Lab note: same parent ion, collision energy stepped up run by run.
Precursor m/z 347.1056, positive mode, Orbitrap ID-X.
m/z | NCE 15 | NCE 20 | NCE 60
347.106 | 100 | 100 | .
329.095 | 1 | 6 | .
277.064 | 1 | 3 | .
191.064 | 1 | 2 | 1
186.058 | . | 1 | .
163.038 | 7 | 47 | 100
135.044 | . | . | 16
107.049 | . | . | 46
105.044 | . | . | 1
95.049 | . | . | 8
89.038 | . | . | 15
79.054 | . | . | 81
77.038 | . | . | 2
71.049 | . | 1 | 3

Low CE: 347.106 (C17H19N2O4S+) most intense. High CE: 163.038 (C9H7O3+) most intense.
So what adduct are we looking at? [M+H]+
Candidate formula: C17H18N2O4S
Predicted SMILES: O=C(O)Cc1cccc(C(=O)Nc2ncc(CC3CCCO3)s2)c1
